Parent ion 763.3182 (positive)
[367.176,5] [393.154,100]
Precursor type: [2M+Na]+
Assigned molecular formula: C19H22N4O4
Instrument: Bruker timsTOF Pro 2
Collision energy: stepped 20/40/60 eV
CCS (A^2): 264.1
